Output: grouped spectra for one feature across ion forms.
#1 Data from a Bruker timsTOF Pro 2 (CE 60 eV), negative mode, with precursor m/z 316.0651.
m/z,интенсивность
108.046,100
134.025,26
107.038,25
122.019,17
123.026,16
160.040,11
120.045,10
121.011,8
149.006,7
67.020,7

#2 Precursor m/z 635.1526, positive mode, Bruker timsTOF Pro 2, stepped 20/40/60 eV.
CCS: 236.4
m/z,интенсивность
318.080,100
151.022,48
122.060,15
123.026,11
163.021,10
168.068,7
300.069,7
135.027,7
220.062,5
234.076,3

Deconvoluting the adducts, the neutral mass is 317.0724 from 316.0651 as [M-H]-; 317.0727 from 635.1526 as [2M+H]+.
FORMULA: C16H15NO4S
FRAGMENTS: from the [2M+H]+ precursor, 318.080 C16H16NO4S+; 300.069 C16H14NO3S+; 151.022 C8H7OS+; 123.026 C7H7S+; 122.060 C7H8NO+
SMILES: O=C(O)COc1cccc(NC(=O)C2CC2c2ccsc2)c1
